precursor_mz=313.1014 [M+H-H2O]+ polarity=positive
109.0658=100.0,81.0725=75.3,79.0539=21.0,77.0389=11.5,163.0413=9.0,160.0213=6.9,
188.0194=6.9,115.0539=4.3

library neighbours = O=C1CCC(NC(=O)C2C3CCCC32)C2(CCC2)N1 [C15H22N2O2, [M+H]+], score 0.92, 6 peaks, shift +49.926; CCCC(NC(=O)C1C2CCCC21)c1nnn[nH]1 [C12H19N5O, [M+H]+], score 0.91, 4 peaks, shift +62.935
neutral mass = 330.1038
candidate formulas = C14H19FN2O4S (-0.8 ppm), C17H18N2O3S (+2.7 ppm), C9H15ClN10O2 (-6.4 ppm), C10H18F3N4O3P (-6.6 ppm), C14H22N2O3S2 (-7.6 ppm); 75 CHNOPSFCl formulas within 10 ppm
formula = C17H18N2O3S
fragments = 160.0213 C9H6NS+, 109.0658 C7H9O+, 79.0539 C6H7+, 77.0389 C6H5+
diagnostic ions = 77.0389 = phenyl
smiles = O=C(NC1CCCCC1C(=O)O)c1cc(-c2ccccc2)ns1
instrument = Bruker timsTOF Pro 2
collision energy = 40 eV
ccs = 177.7
